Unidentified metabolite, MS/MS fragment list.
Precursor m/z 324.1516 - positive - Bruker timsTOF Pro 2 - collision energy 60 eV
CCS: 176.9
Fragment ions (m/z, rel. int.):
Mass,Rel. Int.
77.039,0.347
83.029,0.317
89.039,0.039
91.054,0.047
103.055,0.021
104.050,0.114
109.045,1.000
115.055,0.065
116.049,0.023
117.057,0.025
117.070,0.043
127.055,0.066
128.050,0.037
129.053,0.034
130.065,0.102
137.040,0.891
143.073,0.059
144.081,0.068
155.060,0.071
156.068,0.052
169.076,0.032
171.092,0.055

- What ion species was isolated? [M+H]+
- Which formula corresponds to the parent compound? C19H18FN3O
- Propose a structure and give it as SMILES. Cc1ccc(C(=O)NCCc2cnn(-c3ccccc3)c2)c(F)c1
